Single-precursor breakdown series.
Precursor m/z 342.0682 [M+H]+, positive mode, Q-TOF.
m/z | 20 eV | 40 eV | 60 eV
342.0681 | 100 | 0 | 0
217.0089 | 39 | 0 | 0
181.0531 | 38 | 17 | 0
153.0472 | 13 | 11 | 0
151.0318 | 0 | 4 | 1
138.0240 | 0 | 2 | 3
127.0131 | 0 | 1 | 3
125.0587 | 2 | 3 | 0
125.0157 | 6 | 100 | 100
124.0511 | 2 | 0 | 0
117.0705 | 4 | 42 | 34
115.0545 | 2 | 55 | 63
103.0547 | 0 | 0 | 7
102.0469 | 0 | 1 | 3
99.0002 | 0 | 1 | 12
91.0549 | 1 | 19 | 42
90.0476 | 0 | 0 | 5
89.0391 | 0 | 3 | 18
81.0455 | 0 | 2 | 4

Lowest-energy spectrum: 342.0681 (C14H17ClN3O3S+) on top. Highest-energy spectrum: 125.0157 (C7H6Cl+) on top.
Fragment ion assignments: 217.0089 C9H10ClO2S+; 153.0472 C9H10Cl+; 125.0157 C7H6Cl+; 117.0705 C9H9+; 115.0545 C9H7+; 91.0549 C7H7+; 89.0391 C7H5+. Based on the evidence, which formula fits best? C14H16ClN3O3S. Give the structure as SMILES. CCCc1ccc(Cl)c(S(=O)(=O)Nc2nnc(C3CC3)o2)c1.
